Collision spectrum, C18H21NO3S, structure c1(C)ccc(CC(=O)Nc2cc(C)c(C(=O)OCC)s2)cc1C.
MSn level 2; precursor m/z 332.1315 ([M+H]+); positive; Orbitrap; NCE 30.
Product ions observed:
# mass;Int.
109.0884;5
113.0292;8
114.0370;15
119.0853;20
142.0684;2
158.0269;23
186.0582;100
